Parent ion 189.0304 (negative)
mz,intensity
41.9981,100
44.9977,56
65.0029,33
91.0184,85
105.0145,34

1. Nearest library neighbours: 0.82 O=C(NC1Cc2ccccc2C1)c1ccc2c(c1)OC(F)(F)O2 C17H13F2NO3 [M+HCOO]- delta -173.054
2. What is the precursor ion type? [M-H]-
3. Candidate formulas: C7H8F2N2S (+0.3 ppm), C9H6N2O3 (-0.9 ppm), C6H10ClF3O (+2.4 ppm), C5H10F3O2P (+3.3 ppm)
4. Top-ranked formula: C9H6N2O3
5. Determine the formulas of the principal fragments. 91.0184 C6H3O-, 44.9977 CHO2-
6. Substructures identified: carboxylic acid; benzene ring
7. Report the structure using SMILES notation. n1cnc(-c2ccc(C(=O)O)cc2)o1
8. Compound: 4-(1,2,4-oxadiazol-5-yl)benzoic acid
9. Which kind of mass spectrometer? Orbitrap ID-X
10. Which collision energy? 60% (normalized)
